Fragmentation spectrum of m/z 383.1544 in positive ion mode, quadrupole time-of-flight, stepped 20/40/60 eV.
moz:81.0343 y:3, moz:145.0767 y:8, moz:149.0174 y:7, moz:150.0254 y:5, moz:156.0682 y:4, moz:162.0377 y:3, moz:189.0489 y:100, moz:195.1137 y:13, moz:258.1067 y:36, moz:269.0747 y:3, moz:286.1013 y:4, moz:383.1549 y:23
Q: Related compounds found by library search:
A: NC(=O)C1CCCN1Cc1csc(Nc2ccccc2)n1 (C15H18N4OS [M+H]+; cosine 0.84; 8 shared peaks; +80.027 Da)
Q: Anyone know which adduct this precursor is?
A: [M+H]+
Q: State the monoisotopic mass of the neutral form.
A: 382.1463
Q: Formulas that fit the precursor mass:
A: C20H22N4O2S (+2.0 ppm), C17H32ClO3PS (-7.1 ppm), C18H32Cl2O2S (-7.5 ppm); 112 CHNOPSFCl formulas within 10 ppm
Q: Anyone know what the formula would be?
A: C20H22N4O2S
Q: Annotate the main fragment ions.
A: 286.1013 C15H16N3OS+, 269.0747 C15H13N2OS+, 258.1067 C14H16N3S+, 195.1137 C10H15N2O2+, 189.0489 C10H9N2S+, 150.0254 C7H6N2S+, 149.0174 C7H5N2S+, 145.0767 C9H9N2+
Q: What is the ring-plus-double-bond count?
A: 12
Q: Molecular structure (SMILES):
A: O=C(NCc1ccco1)C1CCCN1Cc1csc(Nc2ccccc2)n1
